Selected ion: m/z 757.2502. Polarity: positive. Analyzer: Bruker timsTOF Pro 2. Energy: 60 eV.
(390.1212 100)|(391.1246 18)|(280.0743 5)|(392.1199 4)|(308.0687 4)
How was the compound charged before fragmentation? [2M+Na]+. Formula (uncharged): C15H21N5O4S. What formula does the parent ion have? C30H42N10NaO8S2+.
